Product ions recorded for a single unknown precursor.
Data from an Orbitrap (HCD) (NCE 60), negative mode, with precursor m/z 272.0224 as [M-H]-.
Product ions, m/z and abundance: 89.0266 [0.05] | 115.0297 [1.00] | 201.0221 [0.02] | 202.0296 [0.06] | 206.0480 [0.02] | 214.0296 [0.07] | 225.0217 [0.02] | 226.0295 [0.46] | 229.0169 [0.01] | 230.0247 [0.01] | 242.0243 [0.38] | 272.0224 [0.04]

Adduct [M-H]- -> M = 272.0224 + 1.0073 = 273.0297 Da
Of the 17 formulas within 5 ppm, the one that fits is C13H8ClN3O2 (-3.0 ppm, RDBE 11).
Going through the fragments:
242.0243 C13H7ClN2O-, loss of nitric oxide (NO)
226.0295 C13H7ClN2-, loss of a nitro radical (NO2)
115.0297 C7H3N2-, loss of C6H4ClNO2
Q: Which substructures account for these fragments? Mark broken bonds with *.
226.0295 *c1ccc2nc(-c3ccc(Cl)cc3)[nH]c2c1
115.0297 *c1ccc2nc(*)[nH]c2c1
Assigned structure O=[N+]([O-])c1ccc2nc(-c3ccc(Cl)cc3)[nH]c2c1; molecular formula C13H8ClN3O2.
